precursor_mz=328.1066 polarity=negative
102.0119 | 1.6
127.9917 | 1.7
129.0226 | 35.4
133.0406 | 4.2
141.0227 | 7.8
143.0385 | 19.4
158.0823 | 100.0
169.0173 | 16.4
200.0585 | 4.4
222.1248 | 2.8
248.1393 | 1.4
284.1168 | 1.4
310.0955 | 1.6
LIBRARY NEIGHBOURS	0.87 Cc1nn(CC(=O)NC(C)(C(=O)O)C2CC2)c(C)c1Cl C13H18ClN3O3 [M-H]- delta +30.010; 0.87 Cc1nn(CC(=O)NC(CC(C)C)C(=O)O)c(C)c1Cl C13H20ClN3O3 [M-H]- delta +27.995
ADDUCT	[M-H]-
CANDIDATE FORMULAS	C14H20ClN3O4 (-1.1 ppm), C13H20FN5S2 (-1.6 ppm), C13H23ClF2NO2P (+4.8 ppm), C7H16F5N5O4 (+5.0 ppm), C20H15N3O2 (-7.7 ppm); 55 CHNOPSFCl formulas within 10 ppm
FORMULA	C14H20ClN3O4
PRECURSOR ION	C14H19ClN3O4-
SMILES	Cc1nn(CC(=O)N(CC(=O)O)C2CCOCC2)c(C)c1Cl
INSTRUMENT	Bruker timsTOF Pro 2
COLLISION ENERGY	40 eV
CCS	181.1
